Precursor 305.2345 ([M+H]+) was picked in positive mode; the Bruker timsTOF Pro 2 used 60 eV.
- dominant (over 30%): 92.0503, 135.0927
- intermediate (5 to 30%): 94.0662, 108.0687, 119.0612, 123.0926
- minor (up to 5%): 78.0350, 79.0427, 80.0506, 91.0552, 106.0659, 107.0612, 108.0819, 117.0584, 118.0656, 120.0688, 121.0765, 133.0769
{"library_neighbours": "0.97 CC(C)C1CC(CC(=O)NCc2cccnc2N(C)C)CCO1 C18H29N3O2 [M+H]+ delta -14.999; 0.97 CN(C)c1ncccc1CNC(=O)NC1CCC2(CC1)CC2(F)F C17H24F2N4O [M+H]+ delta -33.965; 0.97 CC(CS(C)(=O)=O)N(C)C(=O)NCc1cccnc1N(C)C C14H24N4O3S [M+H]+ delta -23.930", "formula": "C17H28N4O", "fragments": "135.0927 C8H11N2+; 123.0926 C7H11N2+; 108.0687 C6H8N2+; 94.0662 C6H8N+; 92.0503 C6H6N+", "smiles": "c1(CNC(=O)N(CC2CCC2)C(C)C)cccnc1N(C)C", "name": "3-(cyclobutylmethyl)-1-{[2-(dimethylamino)pyridin-3-yl]methyl}-3-(propan-2-yl)urea"}
